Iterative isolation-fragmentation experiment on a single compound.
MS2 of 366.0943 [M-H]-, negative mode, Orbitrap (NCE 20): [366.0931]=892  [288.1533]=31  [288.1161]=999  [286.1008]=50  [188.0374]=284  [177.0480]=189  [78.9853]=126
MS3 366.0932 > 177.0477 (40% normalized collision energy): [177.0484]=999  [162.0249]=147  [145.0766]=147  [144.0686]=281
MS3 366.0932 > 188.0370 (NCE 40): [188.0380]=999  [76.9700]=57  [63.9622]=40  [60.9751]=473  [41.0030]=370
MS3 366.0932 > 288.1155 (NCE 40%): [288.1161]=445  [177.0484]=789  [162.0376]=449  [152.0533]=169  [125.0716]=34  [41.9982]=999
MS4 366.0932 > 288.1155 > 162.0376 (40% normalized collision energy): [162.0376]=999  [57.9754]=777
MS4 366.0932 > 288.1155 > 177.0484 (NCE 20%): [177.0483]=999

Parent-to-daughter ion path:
C16H20N3O3S2- -(C10H9N2S)-> C6H11NO3S-
C16H20N3O3S2- -(CH2O2S)-> C15H18N3OS- -(C6H10N2O)-> C9H8NS-
C16H20N3O3S2- -(CH2O2S)-> C15H18N3OS- -(C6H9NO)-> C9H9N2S-
formula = C16H21N3O3S2
smiles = Cc1cc(C)cc2nc(NC(=O)C3CCCCN3S(C)(=O)=O)sc12
